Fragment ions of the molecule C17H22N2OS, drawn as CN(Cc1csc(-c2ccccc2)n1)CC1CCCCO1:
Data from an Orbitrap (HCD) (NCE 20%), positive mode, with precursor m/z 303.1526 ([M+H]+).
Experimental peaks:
Intense	303.1523 [C17H23N2OS+]
Moderate	174.0370 [C10H8NS+]
Faint	62.0182	128.1067 [C7H14NO+]
